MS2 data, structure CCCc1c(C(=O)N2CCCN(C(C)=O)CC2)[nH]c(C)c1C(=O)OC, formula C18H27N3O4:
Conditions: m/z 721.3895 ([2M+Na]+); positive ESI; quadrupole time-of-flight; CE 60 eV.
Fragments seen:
{"ms2": [[149.061,460],[165.100,999],[169.135,22],[179.109,127],[195.112,72],[330.181,22]]}
CCS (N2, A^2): 264.5
